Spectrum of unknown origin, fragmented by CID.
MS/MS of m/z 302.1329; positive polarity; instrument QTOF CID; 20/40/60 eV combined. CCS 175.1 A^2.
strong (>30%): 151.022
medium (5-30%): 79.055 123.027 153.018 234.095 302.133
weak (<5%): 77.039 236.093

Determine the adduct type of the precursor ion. [M+H]+
Formula: C16H19N3OS
SMILES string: O=C(c1cc2c(s1)CCC2)N1CCCC(n2ccnc2)C1
